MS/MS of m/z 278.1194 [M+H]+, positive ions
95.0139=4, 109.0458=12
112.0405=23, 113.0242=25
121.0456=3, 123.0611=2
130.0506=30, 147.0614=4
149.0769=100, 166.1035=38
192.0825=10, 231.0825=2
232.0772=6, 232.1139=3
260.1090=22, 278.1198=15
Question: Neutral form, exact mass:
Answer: 277.1114
Question: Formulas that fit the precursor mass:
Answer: C15H16FNO3 (+2.5 ppm), C12H21Cl2N3 (+3.1 ppm), C10H19N3O4S (+9.0 ppm); 22 CHNOPSFCl formulas within 10 ppm
Question: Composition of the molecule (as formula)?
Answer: C15H16FNO3
Question: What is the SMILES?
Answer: C1CC1(C(=O)O)C(=O)NCC1(c2ccccc2F)CC1
Question: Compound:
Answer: 1-({[1-(2-fluorophenyl)cyclopropyl]methyl}carbamoyl)cyclopropane-1-carboxylic acid
Question: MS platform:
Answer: Bruker timsTOF Pro 2
Question: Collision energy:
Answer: 20 eV
Question: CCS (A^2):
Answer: 160.5
